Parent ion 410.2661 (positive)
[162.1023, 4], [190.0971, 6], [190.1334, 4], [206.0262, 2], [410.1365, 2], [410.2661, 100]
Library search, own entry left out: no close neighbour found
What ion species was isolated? [M+H]+
How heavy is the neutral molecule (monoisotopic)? 409.2590
Formula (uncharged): C22H31N7O
Connectivity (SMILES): Cc1cc(N2CCC(N(C)C(=O)C3CCCN(c4ncccn4)C3)CC2)nc(C)n1
Instrument: Orbitrap ID-X
Which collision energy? NCE 20%
